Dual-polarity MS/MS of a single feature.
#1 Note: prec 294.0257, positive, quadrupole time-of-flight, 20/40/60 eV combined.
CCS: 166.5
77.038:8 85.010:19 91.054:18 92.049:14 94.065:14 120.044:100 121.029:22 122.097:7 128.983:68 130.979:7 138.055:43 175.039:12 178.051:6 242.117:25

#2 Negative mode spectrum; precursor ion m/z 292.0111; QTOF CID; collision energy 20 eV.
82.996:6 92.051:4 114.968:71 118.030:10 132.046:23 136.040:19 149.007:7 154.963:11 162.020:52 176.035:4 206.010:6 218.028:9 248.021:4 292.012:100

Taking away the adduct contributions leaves 293.0184 from 294.0257 as [M+H]+, 293.0184 from 292.0111 as [M-H]-.
State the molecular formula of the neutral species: C13H11NO3S2
Annotated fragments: from the [M+H]+ precursor, 138.055 C7H8NO2+; 128.983 C5H5S2+; 121.029 C7H5O2+; 120.044 C7H6NO+; 85.010 C4H5S+
Compound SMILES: O=C(CSc1cccs1)Nc1ccc(C(=O)O)cc1
Putative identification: 4-[2-(thiophen-2-ylsulfanyl)acetamido]benzoic acid
